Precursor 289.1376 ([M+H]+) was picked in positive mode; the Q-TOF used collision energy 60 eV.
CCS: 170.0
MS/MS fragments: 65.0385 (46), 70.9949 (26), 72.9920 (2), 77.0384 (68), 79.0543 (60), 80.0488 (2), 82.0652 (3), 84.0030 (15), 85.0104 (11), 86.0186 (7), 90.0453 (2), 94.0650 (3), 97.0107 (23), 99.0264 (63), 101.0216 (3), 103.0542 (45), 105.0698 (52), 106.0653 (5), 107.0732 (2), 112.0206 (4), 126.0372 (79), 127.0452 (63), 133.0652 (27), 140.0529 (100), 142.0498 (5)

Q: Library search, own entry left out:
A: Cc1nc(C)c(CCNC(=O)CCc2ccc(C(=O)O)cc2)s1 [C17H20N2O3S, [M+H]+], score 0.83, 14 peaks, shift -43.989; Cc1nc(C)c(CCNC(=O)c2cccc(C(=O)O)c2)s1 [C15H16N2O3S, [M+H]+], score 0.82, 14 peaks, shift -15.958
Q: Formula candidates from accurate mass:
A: C16H20N2OS (+2.4 ppm), C13H18F2N2O3 (+6.2 ppm), C18H18F2O (-7.8 ppm), C10H20ClF3N4 (-8.8 ppm); 29 CHNOPSFCl formulas within 10 ppm
Q: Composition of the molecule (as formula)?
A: C16H20N2OS
Q: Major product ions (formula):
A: 140.0529 C7H10NS+, 133.0652 C9H9O+, 127.0452 C6H9NS+, 126.0372 C6H8NS+, 105.0698 C8H9+, 103.0542 C8H7+, 79.0543 C6H7+, 77.0384 C6H5+
Q: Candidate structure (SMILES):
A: c1(C)nc(C)c(CCNC(=O)c2ccc(CC)cc2)s1
Q: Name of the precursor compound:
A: N-[2-(2,4-dimethyl-1,3-thiazol-5-yl)ethyl]-4-ethylbenzamide
